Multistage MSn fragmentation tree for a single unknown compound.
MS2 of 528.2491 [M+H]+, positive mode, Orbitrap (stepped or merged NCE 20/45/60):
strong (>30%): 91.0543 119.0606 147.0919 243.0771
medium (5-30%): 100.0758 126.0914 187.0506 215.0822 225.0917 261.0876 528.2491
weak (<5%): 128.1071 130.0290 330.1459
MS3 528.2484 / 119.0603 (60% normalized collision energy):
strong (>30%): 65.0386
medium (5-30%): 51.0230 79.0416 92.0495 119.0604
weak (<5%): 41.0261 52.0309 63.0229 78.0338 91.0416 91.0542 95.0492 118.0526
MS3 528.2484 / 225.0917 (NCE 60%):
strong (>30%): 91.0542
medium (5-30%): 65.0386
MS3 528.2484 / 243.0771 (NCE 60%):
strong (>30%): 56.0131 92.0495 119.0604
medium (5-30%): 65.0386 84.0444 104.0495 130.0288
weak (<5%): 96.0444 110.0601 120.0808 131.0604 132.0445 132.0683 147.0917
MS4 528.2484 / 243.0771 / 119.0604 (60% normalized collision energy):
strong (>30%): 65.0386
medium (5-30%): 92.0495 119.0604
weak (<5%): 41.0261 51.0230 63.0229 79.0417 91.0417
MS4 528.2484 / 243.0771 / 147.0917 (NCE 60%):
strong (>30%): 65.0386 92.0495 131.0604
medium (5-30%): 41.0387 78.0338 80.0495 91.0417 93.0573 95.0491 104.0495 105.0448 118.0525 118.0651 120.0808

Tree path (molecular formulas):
C31H34N3O5+, minus C24H27NO5 gives C7H7N2+
C31H34N3O5+, minus C16H21N3O3 gives C15H13O2+
C31H34N3O5+, minus C18H23NO2 gives C13H11N2O3+, minus C6H4O3 gives C7H7N2+
C31H34N3O5+, minus C18H23NO2 gives C13H11N2O3+, minus C4O3 gives C9H11N2+
FORMULA	C31H33N3O5
SMILES	Cc1cc(C(O)=C2C(=O)C(=O)N(CCCN3CCOCC3)C2c2ccncc2)ccc1OCc1ccccc1
